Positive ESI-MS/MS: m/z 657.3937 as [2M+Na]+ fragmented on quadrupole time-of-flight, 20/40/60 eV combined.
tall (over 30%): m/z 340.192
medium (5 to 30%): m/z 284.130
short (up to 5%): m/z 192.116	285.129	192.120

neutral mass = 317.2016
formula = C17H24FN5
fragments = 340.192 C17H24FN5Na+, 284.130 C15H15FN5+
rdbe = 8
smiles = CC(C)(C)n1nnnc1CN(Cc1cccc(F)c1)C1CCC1
